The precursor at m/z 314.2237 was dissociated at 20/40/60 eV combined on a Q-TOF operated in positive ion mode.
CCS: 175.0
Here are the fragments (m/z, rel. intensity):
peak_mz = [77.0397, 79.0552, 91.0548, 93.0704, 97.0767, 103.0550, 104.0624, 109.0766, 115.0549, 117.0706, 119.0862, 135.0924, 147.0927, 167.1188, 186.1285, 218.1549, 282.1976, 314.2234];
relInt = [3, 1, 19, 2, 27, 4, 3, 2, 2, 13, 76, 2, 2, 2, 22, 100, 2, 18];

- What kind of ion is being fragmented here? [M+H]+
- Elemental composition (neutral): C19H27N3O
- Canonical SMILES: COC1CC(c2nc(C)c(C)[nH]2)N(CCc2cccc(C)c2)C1
- What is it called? 2-[(2S,4R)-4-methoxy-1-[2-(3-methylphenyl)ethyl]pyrrolidin-2-yl]-4,5-dimethyl-1H-imidazole
